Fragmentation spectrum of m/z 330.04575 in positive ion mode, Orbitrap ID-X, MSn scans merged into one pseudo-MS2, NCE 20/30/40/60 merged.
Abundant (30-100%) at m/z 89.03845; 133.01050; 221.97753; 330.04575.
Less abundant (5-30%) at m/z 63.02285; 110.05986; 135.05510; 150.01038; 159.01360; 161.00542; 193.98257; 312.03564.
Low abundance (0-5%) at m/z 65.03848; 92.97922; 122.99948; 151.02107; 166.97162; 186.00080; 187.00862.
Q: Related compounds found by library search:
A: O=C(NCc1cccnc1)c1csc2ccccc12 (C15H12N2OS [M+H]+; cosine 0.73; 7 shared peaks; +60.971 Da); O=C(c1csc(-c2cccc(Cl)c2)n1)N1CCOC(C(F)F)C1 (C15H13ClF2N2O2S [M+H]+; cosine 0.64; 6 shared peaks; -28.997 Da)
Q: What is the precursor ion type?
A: [M+H]+
Q: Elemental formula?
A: C16H12ClN3OS
Q: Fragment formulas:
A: 312.03564 C16H11ClN3S+, 221.97753 C10H5ClNOS+, 193.98257 C9H5ClNS+, 186.00080 C10H4NOS+, 159.01360 C9H5NS+, 135.05510 C7H7N2O+, 63.02285 C5H3+
Q: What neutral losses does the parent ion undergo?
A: H2O (water) to 312.03564
Q: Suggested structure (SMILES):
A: O=C(NCc1ccccn1)c1sc(Cl)nc1-c1ccccc1
